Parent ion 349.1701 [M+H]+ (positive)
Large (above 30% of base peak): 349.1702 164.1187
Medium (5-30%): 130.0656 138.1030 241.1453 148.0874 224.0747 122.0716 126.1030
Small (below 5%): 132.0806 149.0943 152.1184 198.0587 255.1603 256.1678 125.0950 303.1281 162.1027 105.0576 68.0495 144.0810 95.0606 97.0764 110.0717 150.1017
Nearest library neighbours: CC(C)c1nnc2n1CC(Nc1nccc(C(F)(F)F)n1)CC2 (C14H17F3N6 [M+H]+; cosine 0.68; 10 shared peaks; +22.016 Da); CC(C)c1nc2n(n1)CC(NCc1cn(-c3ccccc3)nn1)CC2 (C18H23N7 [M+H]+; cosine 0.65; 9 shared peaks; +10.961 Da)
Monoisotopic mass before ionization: 348.1620
Chemical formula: C17H24N4O2S
Identify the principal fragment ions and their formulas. 241.1453 C14H17N4+; 224.0747 C11H14NO2S+; 164.1187 C9H14N3+; 148.0874 C8H10N3+; 138.1030 C7H12N3+; 130.0656 C9H8N+; 126.1030 C6H12N3+; 122.0716 C6H8N3+
Functional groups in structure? sulfone, aniline nitrogen, benzene ring
Elucidated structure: CCS(=O)(=O)c1ccc(NC2CCc3nc(C(C)C)nn3C2)cc1
Instrument: Bruker timsTOF Pro 2
Which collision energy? 20/40/60 eV combined
Collision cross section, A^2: 180.2
